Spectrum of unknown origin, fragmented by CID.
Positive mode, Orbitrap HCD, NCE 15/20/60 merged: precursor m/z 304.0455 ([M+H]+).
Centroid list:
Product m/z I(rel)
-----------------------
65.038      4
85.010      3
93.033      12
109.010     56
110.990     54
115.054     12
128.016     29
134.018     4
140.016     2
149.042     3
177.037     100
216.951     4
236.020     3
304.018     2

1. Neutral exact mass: 303.0388
2. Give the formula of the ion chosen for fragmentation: C15H14NO2S2+
3. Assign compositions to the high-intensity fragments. 236.020 C11H10NOS2+; 177.037 C10H9OS+; 134.018 C8H6S+; 128.016 C5H6NOS+; 110.990 C5H3OS+; 109.010 C6H5S+; 93.033 C6H5O+; 65.038 C5H5+
4. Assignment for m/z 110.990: C5H3OS+
5. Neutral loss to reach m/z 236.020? C4H4O
6. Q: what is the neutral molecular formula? C15H13NO2S2
7. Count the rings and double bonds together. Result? 10
8. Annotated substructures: amide, furan, thiophene
9. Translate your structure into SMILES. O=C(NCC(c1ccsc1)c1ccco1)c1cccs1
